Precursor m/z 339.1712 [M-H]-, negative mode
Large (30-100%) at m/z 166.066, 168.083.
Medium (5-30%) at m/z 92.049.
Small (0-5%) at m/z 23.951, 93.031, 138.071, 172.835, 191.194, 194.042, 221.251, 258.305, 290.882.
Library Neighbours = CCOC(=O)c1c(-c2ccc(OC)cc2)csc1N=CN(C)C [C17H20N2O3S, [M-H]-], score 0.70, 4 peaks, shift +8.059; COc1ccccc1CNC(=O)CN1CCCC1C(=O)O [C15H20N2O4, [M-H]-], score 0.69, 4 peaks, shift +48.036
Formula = C20H24N2O3
Fragments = 168.083 C12H10N-; 166.066 C12H8N-; 92.049 C6H6N-
Smiles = O=C(NCC1(CCO)CCOC1)c1ccccc1Nc1ccccc1
Instrument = Bruker timsTOF Pro 2
Collision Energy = 60 eV
Ccs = 191.6
